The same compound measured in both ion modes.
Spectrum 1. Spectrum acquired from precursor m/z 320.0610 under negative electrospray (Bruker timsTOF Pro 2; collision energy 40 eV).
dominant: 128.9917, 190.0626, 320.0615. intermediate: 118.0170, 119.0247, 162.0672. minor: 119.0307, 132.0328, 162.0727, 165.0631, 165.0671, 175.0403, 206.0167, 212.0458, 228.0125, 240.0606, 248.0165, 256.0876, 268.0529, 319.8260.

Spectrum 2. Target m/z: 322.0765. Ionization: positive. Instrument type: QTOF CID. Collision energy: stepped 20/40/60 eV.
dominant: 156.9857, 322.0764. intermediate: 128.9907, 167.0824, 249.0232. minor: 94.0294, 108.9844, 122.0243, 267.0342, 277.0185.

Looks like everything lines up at 321.0683 from 320.0610 as [M-H]-; 321.0692 from 322.0765 as [M+H]+ neutral.
Question: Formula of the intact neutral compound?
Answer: C15H13ClFN3O2
Question: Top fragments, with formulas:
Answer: from the [M+H]+ precursor, 277.0185 C13H7ClFN2O2+; 249.0232 C12H7ClFN2O+; 156.9857 C7H3ClFO+; 128.9907 C6H3ClF+
Question: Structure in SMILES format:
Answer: O=C(Nc1ccnc(C(=O)N(C)C)c1)c1cc(F)cc(Cl)c1
